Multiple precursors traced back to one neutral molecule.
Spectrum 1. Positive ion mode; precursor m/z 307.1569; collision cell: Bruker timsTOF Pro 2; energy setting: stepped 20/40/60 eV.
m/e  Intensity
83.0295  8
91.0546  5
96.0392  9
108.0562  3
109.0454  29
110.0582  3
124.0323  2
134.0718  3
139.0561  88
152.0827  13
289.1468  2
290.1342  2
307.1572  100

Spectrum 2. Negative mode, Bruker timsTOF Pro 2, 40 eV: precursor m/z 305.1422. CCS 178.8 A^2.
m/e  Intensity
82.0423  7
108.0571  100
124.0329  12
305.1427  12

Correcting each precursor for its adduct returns 306.1496 from 307.1569 as [M+H]+; 306.1495 from 305.1422 as [M-H]-.
{"formula": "C15H19FN4O2", "fragments": "from the [M-H]- precursor, 108.0571 C5H6N3-", "smiles": "COc1ccc(F)c(CNCC2CCC(c3ncn[nH]3)O2)c1", "name": "[(2-fluoro-5-methoxyphenyl)methyl]({[(2R,5S)-5-(1H-1,2,4-triazol-5-yl)oxolan-2-yl]methyl})amine"}
